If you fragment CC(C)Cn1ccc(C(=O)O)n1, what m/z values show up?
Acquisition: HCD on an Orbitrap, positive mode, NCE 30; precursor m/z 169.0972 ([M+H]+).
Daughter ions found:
strong (>30%): 95.024 [C4H3N2O+] 169.097 [C8H13N2O2+]
medium (5-30%): 57.070 [C4H9+] 113.034 [C4H5N2O2+] 123.091 [C7H11N2+] 151.087 [C8H11N2O+]
weak (<5%): 83.060 [C4H7N2+] 127.050 [C5H7N2O2+]
